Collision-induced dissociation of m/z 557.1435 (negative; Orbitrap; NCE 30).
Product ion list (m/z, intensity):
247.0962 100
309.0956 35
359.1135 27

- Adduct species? [M+Cl]-
- Neutral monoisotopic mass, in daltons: 522.1737
- Candidate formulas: C21H35ClN4O5S2 (+0.7 ppm), C25H30O12 (+0.7 ppm), C13H31ClF4N8O5S (-4.2 ppm), C26H30F3N2O2PS (+4.5 ppm); 242 CHNOPSFCl formulas within 5 ppm
- Determine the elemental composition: C25H30O12
- Main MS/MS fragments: 359.1135 C19H19O7-
- Ontology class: Phenylpropanoids and polyketides / Tannins
- Which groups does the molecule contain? ester, alcohol, methoxy, glycoside, benzene ring
- Top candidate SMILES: COC(=O)c1c(C)cc(OC(=O)c2c(C)cc(OC)cc2OC)cc1OC1OC(CO)C(O)C(O)C1O
